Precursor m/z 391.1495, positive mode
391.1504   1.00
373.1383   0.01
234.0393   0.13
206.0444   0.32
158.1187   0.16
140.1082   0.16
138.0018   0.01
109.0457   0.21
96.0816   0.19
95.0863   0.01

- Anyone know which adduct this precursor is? [M+H]+
- Formula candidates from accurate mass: C20H20F6O (+1.0 ppm), C20H23FN2O3S (+2.3 ppm), C11H27ClN6O5S (-7.7 ppm), C18H22F4N2OS (+8.5 ppm), C19H23ClN4O3 (-9.3 ppm); 137 CHNOPSFCl formulas within 10 ppm
- So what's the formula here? C20H23FN2O3S
- Which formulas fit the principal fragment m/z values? 234.0393 C12H9FNOS+, 206.0444 C11H9FNS+, 158.1187 C8H16NO2+, 140.1082 C8H14NO+, 109.0457 C7H6F+, 96.0816 C6H10N+
- Peaks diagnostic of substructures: 109.0457 = fluorobenzyl
- Degree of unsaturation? 10
- Best-matching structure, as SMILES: O=C(O)CCC1CCCN(C(=O)Cc2csc(Cc3ccc(F)cc3)n2)C1
- Give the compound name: 3-[1-(2-{2-[(4-fluorophenyl)methyl]-1,3-thiazol-4-yl}acetyl)piperidin-3-yl]propanoic acid
- Which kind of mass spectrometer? Bruker timsTOF Pro 2
- CE: 20/40/60 eV combined
- Collision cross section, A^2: 193.0
